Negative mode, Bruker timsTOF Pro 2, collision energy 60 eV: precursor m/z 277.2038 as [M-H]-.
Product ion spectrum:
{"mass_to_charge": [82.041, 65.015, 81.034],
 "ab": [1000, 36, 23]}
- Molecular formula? C15H26N4O
- Identify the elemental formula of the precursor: C15H25N4O-
- Product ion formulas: 82.041 C3H4N3-; 65.015 C3HN2-
- Compound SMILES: CC(C)CCn1nccc1NC(=O)NC1CCCCC1
